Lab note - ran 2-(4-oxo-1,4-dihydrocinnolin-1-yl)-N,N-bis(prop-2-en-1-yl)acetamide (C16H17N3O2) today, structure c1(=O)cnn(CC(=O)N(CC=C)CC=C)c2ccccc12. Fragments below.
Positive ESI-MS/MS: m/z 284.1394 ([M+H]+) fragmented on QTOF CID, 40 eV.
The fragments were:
TALL [30-100%]: [147.0559]
MEDIUM [5-30%]: [77.0397 / 92.0502 / 104.0502 / 105.0569 / 110.0991 / 132.0438 / 143.0590 / 160.0652 / 160.0786 / 187.0513]
